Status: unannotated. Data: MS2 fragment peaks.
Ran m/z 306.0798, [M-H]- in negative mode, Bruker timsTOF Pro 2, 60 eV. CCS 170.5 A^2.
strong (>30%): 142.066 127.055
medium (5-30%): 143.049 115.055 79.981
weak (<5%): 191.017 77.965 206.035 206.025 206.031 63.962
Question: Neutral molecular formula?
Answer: C15H17NO4S
Question: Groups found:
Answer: carboxylic acid; sulfonamide; benzene ring
Question: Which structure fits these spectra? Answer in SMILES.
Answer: CC(C)C(NS(=O)(=O)c1ccc2ccccc2c1)C(=O)O
